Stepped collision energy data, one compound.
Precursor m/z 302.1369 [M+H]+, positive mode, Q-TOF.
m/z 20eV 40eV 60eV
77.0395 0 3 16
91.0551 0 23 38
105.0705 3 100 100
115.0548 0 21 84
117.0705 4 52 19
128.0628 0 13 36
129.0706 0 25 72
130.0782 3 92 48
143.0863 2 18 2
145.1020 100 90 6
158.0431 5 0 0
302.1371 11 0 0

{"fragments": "130.0782 C10H10+; 115.0548 C9H7+; 77.0395 C3H6FO+", "formula": "C15H18F3NO2", "smiles": "Cc1ccccc1C1CC(NC(=O)COCC(F)(F)F)C1"}
